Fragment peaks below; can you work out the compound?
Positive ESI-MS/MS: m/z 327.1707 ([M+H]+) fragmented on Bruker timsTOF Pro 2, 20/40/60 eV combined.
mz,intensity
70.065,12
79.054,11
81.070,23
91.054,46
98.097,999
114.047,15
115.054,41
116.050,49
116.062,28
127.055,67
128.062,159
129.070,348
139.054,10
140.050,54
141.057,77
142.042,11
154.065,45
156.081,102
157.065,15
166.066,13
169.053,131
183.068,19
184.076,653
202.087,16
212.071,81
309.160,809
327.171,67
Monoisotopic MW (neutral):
326.1630
Precursor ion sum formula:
C19H23N2O3+
What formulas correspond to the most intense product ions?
309.160 C19H21N2O2+; 184.076 C12H10NO+; 98.097 C6H12N+
What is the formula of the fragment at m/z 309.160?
C19H21N2O2+
Losses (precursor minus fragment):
H2O (water) to 309.160
State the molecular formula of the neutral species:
C19H22N2O3
DBE:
10
Key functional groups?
amide, alcohol, benzene ring, pyridine, piperidine
Tentative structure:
Cc1cccc(Oc2ccc(C(=O)N3CCCCC3CO)nc2)c1
